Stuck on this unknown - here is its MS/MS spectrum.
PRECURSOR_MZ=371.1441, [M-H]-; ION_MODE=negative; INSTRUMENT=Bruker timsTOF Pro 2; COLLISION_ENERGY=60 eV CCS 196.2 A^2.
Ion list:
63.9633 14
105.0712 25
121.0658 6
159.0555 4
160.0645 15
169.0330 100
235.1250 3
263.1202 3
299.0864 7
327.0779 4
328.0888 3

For [M-H]- the neutral molecule weighs 371.1441 + 1.0073 = 372.1514.
97 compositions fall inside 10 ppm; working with C20H24N2O3S (+1.6 ppm; RDBE 10).
Top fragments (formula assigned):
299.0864 C16H15N2O2S-, loss of C4H8O
169.0330 C8H9O2S-, loss of C12H14N2O
160.0645 C9H8N2O-, loss of C11H15O2S
105.0712 C8H9-, loss of C12H14N2O3S
63.9633 O2S-, loss of C20H23N2O
On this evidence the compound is 3,4-dimethyl-N-(2-oxo-1-propyl-1,2,3,4-tetrahydroquinolin-6-yl)benzene-1-sulfonamide (C20H24N2O3S), SMILES CCCN1C(=O)CCc2cc(NS(=O)(=O)c3ccc(C)c(C)c3)ccc21.
